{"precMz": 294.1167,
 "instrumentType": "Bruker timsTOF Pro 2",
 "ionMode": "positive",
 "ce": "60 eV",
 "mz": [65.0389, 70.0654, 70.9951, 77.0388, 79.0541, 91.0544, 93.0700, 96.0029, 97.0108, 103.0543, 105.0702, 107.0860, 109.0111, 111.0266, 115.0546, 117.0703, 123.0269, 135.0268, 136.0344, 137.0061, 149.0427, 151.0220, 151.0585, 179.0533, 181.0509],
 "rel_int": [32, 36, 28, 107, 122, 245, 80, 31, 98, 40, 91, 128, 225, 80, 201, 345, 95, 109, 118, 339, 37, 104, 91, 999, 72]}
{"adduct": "[M+H]+", "neutral_mass": "293.1086", "precursor_ion": "C15H20NO3S+", "fragments": "179.0533 C10H11OS+; 151.0220 C8H7OS+; 137.0061 C7H5OS+; 136.0344 C8H8S+; 135.0268 C8H7S+; 123.0269 C7H7S+; 109.0111 C6H5S+; 97.0108 C5H5S+", "diagnostic_ions": "70.0654 = pyrrolinium (proline/pyrrolidine immonium)", "formula": "C15H19NO3S", "rdbe": "7", "groups": "carboxylic acid; amide; pyrrolidine; thiophene", "smiles": "C1(C)CCc2sc(C(=O)N3CCC(C(=O)O)C3)cc2C1"}
